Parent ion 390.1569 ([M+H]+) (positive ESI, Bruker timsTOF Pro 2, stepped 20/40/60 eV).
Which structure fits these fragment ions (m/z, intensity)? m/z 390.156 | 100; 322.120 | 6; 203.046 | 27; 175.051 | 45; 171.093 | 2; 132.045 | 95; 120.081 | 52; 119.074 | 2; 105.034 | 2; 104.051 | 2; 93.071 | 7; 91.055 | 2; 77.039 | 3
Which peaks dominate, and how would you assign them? 203.046 C10H7N2O3+; 175.051 C9H7N2O2+; 132.045 C8H6NO+; 120.081 C8H10N+; 93.071 C7H9+. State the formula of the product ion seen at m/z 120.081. C8H10N+. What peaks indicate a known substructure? 77.039 = phenyl. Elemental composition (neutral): C21H19N5O3. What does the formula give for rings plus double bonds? 15. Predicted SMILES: O=C(Cn1c(=O)[nH]c(=O)c2ccccc21)NCc1ccc(Cn2ccnc2)cc1.
